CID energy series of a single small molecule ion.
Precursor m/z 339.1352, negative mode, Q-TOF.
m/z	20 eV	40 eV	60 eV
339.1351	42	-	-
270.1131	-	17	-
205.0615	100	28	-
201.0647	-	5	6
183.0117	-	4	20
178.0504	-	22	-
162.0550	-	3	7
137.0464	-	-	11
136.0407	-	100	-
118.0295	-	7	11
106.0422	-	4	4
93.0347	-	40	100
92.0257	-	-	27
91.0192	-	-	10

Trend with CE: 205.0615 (C10H9N2O3-) dominant early, 93.0347 (C6H5O-) dominant late.
Question: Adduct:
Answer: [M-H]-
Question: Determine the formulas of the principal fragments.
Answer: 270.1131 C16H16NO3-, 205.0615 C10H9N2O3-, 178.0504 C9H8NO3-, 137.0464 C7H7NO2-, 136.0407 C7H6NO2-, 118.0295 C7H4NO-, 93.0347 C6H5O-, 92.0257 C6H4O-
Question: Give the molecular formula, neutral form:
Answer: C19H20N2O4
Question: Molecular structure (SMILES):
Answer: O=C(NC(CO)Cc1ccccc1)c1ccc2c(c1)C(=O)NCCO2
